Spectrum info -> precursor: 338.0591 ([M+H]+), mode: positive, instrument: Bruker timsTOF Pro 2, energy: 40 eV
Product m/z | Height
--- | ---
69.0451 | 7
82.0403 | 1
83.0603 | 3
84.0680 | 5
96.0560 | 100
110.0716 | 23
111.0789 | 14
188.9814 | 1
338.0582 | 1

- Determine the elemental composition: C12H11F4N3O2S
- Deduced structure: CCn1cc(NS(=O)(=O)c2ccc(F)cc2C(F)(F)F)cn1
- Assigned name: N-(1-ethyl-1H-pyrazol-4-yl)-4-fluoro-2-(trifluoromethyl)benzene-1-sulfonamide
